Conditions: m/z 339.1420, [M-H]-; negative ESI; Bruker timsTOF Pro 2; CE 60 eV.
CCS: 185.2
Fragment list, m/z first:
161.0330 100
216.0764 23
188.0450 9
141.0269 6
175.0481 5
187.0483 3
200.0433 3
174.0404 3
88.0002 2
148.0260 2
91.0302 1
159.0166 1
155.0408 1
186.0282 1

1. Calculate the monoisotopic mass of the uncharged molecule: 340.1511
2. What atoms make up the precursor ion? C16H18F3N4O-
3. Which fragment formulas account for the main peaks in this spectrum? 216.0764 C9H9F3N3-; 188.0450 C7H5F3N3-; 161.0330 C6H4F3N2-
4. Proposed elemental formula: C16H19F3N4O
5. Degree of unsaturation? 8
6. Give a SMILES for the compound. COc1ncccc1CN1CCC(c2nc(C(F)(F)F)c[nH]2)CC1
7. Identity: 2-methoxy-3-({4-[4-(trifluoromethyl)-1H-imidazol-2-yl]piperidin-1-yl}methyl)pyridine
